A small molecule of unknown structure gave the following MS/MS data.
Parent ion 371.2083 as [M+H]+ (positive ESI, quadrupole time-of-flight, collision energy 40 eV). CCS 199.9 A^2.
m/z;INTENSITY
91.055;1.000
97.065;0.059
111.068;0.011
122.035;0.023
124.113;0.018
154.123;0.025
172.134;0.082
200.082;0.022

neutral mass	370.2005
precursor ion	C20H27N4O3+
fragments	172.134 C9H18NO2+; 97.065 C6H9O+; 91.055 C7H7+
diagnostic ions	91.055 = benzyl/tropylium
formula	C20H26N4O3
rdbe	10
groups	urea; benzene ring; morpholine; pyrazole
smiles	CC1CN(C(=O)Nc2cnn(Cc3ccccc3)c2)CC2(CCOCC2)O1
name	N-(1-benzyl-1H-pyrazol-4-yl)-2-methyl-1,9-dioxa-4-azaspiro[5.5]undecane-4-carboxamide
